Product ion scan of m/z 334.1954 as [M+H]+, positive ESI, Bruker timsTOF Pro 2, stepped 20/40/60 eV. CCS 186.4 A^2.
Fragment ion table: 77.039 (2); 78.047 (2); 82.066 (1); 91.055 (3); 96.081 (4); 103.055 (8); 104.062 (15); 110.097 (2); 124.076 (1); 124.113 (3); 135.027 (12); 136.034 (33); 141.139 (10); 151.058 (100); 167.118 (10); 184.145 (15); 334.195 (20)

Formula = C18H27N3OS
Name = 6-methyl-N-[(1R)-1-[4-(methylsulfanyl)phenyl]ethyl]-octahydro-1H-pyrrolo[2,3-c]pyridine-1-carboxamide
Smiles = CSc1ccc(C(C)NC(=O)N2CCC3CCN(C)CC32)cc1
